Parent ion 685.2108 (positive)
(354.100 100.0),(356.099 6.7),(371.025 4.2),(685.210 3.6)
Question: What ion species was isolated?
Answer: [2M+Na]+
Question: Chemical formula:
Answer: C15H17N5O2S
Question: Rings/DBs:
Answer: 10
Question: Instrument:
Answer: Bruker timsTOF Pro 2
Question: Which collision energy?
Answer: 20 eV
Question: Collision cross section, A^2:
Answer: 255.3
